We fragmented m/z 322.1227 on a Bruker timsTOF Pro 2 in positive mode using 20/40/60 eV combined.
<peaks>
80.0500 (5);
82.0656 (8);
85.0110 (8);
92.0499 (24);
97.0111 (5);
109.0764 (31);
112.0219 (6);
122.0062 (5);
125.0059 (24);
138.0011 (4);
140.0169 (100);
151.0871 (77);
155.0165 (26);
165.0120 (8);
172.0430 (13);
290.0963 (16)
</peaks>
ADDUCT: [M+H]+
NEUTRAL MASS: 321.1147
FORMULA: C15H19N3O3S
PRECURSOR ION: C15H20N3O3S+
SMILES: C(OC)c1ccsc1C(=O)NC(C)(c1noc(C)n1)C1CC1
NAME: N-[1-cyclopropyl-1-(5-methyl-1,2,4-oxadiazol-3-yl)ethyl]-3-(methoxymethyl)thiophene-2-carboxamide
